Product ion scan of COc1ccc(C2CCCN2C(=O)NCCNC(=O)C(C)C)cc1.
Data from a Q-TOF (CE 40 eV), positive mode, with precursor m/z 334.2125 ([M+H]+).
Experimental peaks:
high [30-100%]: 114.0921 [C6H12NO+]	161.0968 [C11H13O+]
mid [5-30%]: 87.0560 [C3H7N2O+]	91.0552 [C7H7+]	107.0497 [C7H7O+]	119.0498 [C8H7O+]	121.0654 [C8H9O+]	129.0705 [C10H9+]	135.0446	146.0735	204.1030 [C12H14NO2+]
low [0-5%]: 105.0709 [C8H9+]	131.0496 [C9H7O+]	131.0859 [C10H11+]	133.0652 [C9H9O+]	159.0821 [C11H11O+]
CCS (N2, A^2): 184.7
